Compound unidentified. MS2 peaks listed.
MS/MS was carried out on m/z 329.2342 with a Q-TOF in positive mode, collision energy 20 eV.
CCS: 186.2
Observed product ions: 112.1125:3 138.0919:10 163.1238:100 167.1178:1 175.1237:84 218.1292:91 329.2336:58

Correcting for [M+H]+, the parent compound comes out at 329.2342 - 1.0073 = 328.2269 Da.
The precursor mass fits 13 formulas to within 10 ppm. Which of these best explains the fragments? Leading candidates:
C16H29FN4O2 -1.6 ppm, 40%
C19H28N4O +1.9 ppm, 100%
C9H26F2N10O +3.1 ppm, 96%
C9H29FN10S -3.7 ppm, 65%
C12H25FN10 +6.6 ppm, 96%
Best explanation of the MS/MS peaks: C19H28N4O (+1.9 ppm, RDBE 8).
Breaking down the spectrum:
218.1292 C12H16N3O+, loss of C7H13N
175.1237 C11H15N2+, loss of C8H14N2O
163.1238 C10H15N2+, loss of C9H14N2O
138.0919 C8H12NO+, loss of C11H17N3
So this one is N-{[6-methyl-2-(pyrrolidin-1-yl)pyridin-3-yl]methyl}-octahydrocyclopenta[c]pyrrole-2-carboxamide, C19H28N4O, with SMILES C(NC(=O)N1CC2CCCC2C1)c1ccc(C)nc1N1CCCC1.
